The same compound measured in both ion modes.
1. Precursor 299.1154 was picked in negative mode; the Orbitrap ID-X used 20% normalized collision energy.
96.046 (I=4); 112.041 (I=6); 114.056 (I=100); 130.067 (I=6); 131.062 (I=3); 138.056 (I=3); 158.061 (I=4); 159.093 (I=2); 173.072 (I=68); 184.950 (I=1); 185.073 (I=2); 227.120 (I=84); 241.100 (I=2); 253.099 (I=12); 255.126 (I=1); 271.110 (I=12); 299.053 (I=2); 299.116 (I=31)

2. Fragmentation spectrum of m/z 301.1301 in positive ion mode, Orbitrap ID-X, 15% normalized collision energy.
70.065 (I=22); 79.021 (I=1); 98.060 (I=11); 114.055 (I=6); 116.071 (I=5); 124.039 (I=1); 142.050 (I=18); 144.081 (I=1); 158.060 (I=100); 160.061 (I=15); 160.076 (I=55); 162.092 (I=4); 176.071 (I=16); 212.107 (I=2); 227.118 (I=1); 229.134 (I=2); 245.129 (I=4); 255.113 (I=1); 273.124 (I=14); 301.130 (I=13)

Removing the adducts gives 300.1227 from 299.1154 as [M-H]-; 300.1228 from 301.1301 as [M+H]+.
- Predicted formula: C15H16N4O3
- Major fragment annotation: from the [M+H]+ precursor, 142.050 C6H8NO3+; 116.071 C5H10NO2+; 114.055 C5H8NO2+; 98.060 C5H8NO+; 70.065 C4H8N+
- Which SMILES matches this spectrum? C1CN(C(=O)c2cn(-c3cccc(C)c3)nn2)CC1C(=O)O
